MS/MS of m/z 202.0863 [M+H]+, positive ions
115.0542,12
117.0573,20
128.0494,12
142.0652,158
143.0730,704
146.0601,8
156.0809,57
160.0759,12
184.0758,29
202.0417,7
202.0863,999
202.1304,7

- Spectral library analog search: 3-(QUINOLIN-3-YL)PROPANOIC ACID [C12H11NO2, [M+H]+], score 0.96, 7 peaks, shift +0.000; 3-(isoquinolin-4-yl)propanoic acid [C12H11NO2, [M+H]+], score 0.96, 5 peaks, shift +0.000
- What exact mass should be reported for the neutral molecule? 201.0790
- Chemical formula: C12H11NO2
- The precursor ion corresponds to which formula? C12H12NO2+
- Identify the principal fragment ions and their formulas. 156.0809 C11H10N+, 143.0730 C10H9N+, 142.0652 C10H8N+
- Give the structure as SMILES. O=C(O)CCc1ccc2cccnc2c1
- What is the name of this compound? 3-(quinolin-7-yl)propanoic acid
- MS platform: Orbitrap ID-X
- Energy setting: NCE 15/20/45/60 merged
